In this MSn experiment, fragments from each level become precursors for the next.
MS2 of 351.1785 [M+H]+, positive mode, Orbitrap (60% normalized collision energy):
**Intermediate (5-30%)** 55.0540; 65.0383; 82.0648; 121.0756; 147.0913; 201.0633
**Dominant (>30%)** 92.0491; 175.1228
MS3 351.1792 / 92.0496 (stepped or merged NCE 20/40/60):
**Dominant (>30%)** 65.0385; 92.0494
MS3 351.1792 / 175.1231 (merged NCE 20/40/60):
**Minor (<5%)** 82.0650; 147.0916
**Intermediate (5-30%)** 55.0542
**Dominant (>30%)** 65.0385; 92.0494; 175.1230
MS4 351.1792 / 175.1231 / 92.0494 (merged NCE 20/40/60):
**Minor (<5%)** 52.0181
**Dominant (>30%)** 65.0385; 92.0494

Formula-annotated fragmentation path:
C18H22F3N4+, minus C12H16F3N3 gives C6H6N+
C18H22F3N4+, minus C7H7F3N2 gives C11H15N2+, minus C5H9N gives C6H6N+
Neutral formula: C18H21F3N4. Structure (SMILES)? n1ccc(CN2CCCC(N(C)c3ncccc3C(F)(F)F)C2)cc1.
